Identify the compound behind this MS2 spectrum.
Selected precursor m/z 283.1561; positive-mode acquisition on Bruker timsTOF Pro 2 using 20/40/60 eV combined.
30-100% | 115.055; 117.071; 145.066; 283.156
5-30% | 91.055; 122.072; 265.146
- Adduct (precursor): [M+H]+
- Any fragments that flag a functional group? 91.055 = benzyl/tropylium
- Which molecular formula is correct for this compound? C16H18N4O
- Structure, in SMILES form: CC(NC(=O)c1ccc2c(c1)CCC2)c1nccc(N)n1
